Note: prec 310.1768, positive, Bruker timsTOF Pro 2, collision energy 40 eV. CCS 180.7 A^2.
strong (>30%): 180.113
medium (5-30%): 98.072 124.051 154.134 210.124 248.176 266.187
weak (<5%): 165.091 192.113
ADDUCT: [M+H]+
FORMULA: C15H23N3O4
SMILES: Cn1nc(C(C)(C)C)cc1NC(=O)C1(C(=O)O)CCOCC1
